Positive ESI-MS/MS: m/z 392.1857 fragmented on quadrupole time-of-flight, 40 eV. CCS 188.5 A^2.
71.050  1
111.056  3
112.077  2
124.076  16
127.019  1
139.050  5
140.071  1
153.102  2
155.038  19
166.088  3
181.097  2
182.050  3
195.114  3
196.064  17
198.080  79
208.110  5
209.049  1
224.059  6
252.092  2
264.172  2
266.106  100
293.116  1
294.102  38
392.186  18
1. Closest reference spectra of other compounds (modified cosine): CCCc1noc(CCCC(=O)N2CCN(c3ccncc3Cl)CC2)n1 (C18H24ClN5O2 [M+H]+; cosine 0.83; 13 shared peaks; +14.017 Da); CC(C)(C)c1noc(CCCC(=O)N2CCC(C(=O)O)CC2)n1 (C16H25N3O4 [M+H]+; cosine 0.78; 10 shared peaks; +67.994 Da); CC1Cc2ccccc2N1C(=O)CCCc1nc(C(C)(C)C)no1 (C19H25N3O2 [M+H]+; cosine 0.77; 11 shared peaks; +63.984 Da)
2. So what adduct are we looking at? [M+H]+
3. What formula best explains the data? C19H26ClN5O2
4. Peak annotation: 266.106 C13H17ClN3O+; 198.080 C9H13ClN3+; 196.064 C9H11ClN3+; 155.038 C7H8ClN2+; 124.076 C7H10NO+
5. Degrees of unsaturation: 9
6. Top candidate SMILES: C(CCc1nc(C(C)(C)C)no1)C(=O)N1CCN(c2ccncc2Cl)CC1
